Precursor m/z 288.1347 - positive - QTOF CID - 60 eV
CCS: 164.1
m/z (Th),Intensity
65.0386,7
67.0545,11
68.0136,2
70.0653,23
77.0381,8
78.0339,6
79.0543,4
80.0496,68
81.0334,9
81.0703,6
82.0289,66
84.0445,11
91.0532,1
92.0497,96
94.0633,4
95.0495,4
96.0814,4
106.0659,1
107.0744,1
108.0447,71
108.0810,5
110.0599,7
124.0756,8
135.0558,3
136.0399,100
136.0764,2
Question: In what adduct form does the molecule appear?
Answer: [M+H]+
Question: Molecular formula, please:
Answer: C15H17N3O3
Question: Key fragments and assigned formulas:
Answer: 136.0399 C7H6NO2+; 108.0447 C6H6NO+; 92.0497 C6H6N+; 84.0445 C4H6NO+; 82.0289 C4H4NO+; 81.0334 C5H5O+; 80.0496 C5H6N+; 70.0653 C4H8N+
Question: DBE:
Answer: 9
Question: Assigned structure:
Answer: Cc1cc(C2CCCN2C(=O)c2cncc(C)c2O)on1
